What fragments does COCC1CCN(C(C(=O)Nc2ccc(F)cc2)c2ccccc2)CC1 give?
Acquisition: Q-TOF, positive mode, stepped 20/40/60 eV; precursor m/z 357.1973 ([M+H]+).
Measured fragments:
91.055 (23, C7H7+), 95.030 (13, C6H4F+), 122.041 (29, C7H5FN+), 130.123 (10, C7H16NO+), 150.036 (36, C8H5FNO+), 200.088 (41, C13H11FN+), 218.154 (97, C14H20NO+), 357.198 (100, C21H26FN2O2+)
Collision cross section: 190.0
